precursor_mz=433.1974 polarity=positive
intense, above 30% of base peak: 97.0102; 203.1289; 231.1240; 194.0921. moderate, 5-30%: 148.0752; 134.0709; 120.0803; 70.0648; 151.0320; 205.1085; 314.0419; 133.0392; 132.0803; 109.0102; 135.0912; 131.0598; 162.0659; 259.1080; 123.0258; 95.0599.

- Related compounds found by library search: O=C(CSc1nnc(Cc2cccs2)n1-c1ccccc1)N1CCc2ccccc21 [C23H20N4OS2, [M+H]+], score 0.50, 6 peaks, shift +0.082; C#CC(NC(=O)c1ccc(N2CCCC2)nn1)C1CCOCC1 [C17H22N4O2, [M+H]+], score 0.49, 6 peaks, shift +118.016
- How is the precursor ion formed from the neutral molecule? [M+H]+
- Candidate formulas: C22H28N2O7 (+1.1 ppm), C23H24N6O3 (-2.0 ppm), C21H23F3N6O (+3.7 ppm), C16H30ClN8O2P (-3.8 ppm); 81 CHNOPSFCl formulas within 5 ppm
- What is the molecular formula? C23H24N6O3
- Structurally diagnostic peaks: 70.0648 = pyrrolinium (proline/pyrrolidine immonium)
- In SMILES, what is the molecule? COc1ccccc1-c1ccc(=O)n(C2CN(C(=O)c3ccc(N4CCCC4)nn3)C2)n1
- Which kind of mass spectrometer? Orbitrap ID-X
- Which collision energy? NCE 60%
